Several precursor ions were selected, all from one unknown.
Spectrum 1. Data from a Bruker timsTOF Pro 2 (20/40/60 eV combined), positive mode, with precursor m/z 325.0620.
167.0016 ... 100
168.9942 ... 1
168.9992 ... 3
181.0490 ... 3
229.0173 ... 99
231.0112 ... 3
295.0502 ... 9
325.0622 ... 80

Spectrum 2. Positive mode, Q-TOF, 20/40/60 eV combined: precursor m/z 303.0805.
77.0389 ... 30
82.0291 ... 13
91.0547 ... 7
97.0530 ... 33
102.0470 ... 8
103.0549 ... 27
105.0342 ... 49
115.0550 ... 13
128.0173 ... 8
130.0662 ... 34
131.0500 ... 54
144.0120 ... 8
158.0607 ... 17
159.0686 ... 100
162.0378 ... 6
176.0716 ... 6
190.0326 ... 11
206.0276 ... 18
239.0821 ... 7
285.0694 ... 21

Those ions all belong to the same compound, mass 302.0728 from 325.0620 as [M+Na]+; 302.0732 from 303.0805 as [M+H]+.
Write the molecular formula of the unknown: C15H14N2O3S
Annotate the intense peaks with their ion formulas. from the [M+Na]+ precursor, 229.0173 C10H8NNaO2S+; 181.0490 C10H8NNaO+; 167.0016 C5H6NNaO2S+
Tentative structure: Cc1cc(CS(=O)Cc2cc(-c3ccccc3)on2)no1
